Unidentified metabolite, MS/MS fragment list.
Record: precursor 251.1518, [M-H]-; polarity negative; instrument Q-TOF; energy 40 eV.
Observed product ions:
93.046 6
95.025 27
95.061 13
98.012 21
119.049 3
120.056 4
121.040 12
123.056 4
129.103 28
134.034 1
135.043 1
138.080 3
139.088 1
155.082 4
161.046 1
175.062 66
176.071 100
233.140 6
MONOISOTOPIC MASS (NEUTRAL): 252.1586. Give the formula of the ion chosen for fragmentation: C12H19N4O2-. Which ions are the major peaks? 175.062 C8H7N4O-, 129.103 C6H13N2O-, 98.012 C3H2N2O2-, 95.061 C5H7N2-, 95.025 C4H3N2O-. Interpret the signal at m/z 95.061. C5H7N2-. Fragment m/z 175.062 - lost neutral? C4H12O. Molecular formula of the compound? C12H20N4O2. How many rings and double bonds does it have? 5. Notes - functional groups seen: amide; pyrazole. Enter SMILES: [nH]1nc(CC(=O)NC(C(N)=O)C(C)(C)C)cc1C.
